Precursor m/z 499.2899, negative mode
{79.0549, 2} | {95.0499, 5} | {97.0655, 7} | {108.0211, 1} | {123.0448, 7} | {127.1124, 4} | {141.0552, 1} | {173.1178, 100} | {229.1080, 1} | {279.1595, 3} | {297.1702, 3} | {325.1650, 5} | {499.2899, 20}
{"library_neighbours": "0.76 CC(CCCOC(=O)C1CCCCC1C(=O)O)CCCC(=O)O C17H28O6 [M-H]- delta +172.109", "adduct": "[M-H]-", "candidate_formulas": "C23H50ClN2O3PS (+0.7 ppm), C26H44O9 (-2.7 ppm), C22H49ClN4O2S2 (-2.7 ppm), C21H35F3N10O (+4.9 ppm); 69 CHNOPSFCl formulas within 5 ppm", "formula": "C26H44O9", "rdbe": "5", "class": "Fatty acids and conjugates", "np_class": "Polyketides > Linear polyketides > Open-chain polyketides", "groups": "carboxylic acid, ester, alcohol, epoxide, long alkyl chain", "smiles": "C(CCCCCCCOC(=O)C=C(C)CC1OCC(CC2OC2C(C)C(C)O)C(O)C1O)C(=O)O", "name": "Mupirocin", "reported_from": "Pseudomonas fluorescens", "instrument": "Orbitrap ID-X", "collision_energy": "NCE 20/30/60 merged"}
